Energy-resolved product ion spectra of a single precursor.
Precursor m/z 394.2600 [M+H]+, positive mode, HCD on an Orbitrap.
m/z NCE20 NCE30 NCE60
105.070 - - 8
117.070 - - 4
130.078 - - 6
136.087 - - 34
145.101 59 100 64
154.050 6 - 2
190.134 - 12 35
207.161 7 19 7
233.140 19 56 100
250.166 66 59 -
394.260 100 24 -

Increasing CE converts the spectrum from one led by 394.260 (C23H32N5O+) to one led by 233.140 (C12H17N4O+).
1. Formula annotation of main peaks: 250.166 C12H20N5O+, 233.140 C12H17N4O+, 207.161 C11H19N4+, 190.134 C11H16N3+, 145.101 C11H13+, 136.087 C7H10N3+
2. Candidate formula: C23H31N5O
3. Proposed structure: Cc1ccc2c(c1)C(NC(=O)NC1CCN(c3cc(C)nc(C)n3)CC1)CCC2
